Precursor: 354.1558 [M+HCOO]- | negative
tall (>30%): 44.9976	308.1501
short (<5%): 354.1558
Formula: C16H23NO5
Precursor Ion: C17H24NO7-
Fragments: 308.1501 C16H22NO5-
Smiles: COc1ccc(CC(=O)NCC2(O)CCOCC2)cc1OC
Instrument: Orbitrap ID-X
Collision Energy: NCE 15%
